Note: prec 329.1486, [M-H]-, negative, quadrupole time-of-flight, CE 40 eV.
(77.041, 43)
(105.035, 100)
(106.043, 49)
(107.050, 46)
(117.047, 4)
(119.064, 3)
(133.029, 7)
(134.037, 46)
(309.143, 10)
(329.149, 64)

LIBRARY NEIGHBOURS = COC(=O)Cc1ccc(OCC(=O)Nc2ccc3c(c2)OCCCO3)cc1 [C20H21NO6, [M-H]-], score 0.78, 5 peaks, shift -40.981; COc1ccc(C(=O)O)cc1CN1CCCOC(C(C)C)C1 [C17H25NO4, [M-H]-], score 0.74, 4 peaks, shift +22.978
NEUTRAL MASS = 330.1555
FORMULA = C16H21F3N2O2
FRAGMENTS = 309.143 C16H19F2N2O2-, 134.037 C8H6O2-, 133.029 C8H5O2-, 107.050 C7H7O-, 106.043 C7H6O-, 105.035 C7H5O-
SMILES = c1cc(CC(=O)N2CCN(CC(F)(F)F)CC2(C)C)ccc1O
